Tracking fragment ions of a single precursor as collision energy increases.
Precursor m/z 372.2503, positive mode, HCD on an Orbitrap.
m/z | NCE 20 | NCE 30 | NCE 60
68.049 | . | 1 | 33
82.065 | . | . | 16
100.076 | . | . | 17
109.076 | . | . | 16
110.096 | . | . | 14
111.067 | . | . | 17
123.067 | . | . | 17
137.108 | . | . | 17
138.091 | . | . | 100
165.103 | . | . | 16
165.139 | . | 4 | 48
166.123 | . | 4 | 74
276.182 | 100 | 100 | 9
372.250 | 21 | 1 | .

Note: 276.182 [C14H22N5O+] is the top peak at low CE, replaced by 138.091 [C8H12NO+] once the energy is high.
1. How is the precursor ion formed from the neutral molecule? [M+H]+
2. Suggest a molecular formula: C19H29N7O
3. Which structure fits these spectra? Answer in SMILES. C1(N2CCCCC2=O)CCN(c2nnc(Cn3nc(C)cc3C)n2C)CC1
